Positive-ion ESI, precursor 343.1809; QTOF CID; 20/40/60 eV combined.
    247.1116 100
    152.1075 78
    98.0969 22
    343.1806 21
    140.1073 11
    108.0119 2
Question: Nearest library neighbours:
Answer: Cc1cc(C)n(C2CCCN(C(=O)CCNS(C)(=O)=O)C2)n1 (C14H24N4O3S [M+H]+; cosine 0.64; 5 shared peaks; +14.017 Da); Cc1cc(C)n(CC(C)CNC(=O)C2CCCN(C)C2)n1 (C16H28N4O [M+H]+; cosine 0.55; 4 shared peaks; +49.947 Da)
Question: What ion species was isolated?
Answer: [M+H]+
Question: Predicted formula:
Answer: C15H26N4O3S
Question: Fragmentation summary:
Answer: 247.1116 C10H19N2O3S+; 152.1075 C9H14NO+; 98.0969 C6H12N+
Question: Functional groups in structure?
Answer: amide; sulfonamide; piperidine; pyrazole
Question: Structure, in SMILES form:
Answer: Cc1cc(C)n(CC2CCCCN2C(=O)CCNS(C)(=O)=O)n1
